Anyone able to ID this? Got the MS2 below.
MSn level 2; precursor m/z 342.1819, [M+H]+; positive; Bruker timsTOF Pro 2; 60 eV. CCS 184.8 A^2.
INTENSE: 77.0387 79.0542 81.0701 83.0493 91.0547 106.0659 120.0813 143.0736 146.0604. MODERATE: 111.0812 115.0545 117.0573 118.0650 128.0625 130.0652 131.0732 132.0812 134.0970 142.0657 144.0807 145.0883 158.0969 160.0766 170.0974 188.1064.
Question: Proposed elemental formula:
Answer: C19H23N3O3
Question: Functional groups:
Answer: amide; methoxy; benzene ring; pyrimidine
Question: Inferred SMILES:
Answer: COCCC1(C(=O)Nc2cccc(Cn3cccnc3=O)c2)CCC1
